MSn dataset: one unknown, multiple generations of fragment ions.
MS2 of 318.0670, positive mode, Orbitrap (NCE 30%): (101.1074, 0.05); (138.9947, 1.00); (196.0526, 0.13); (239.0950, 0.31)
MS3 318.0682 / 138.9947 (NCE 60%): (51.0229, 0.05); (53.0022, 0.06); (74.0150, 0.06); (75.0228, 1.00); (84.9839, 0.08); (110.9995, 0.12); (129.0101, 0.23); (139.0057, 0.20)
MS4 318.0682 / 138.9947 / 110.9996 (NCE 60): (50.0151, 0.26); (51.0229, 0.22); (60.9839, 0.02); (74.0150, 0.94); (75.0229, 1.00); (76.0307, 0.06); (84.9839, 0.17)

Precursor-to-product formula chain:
C12H17ClN3O3S+, minus C5H13N3O2S gives C7H4ClO+, minus CO gives C6H4Cl+
ADDUCT: [M+H]+
FORMULA: C12H16ClN3O3S
SMILES: NS(=O)(=O)N1CCCN(C(=O)c2ccc(Cl)cc2)CC1
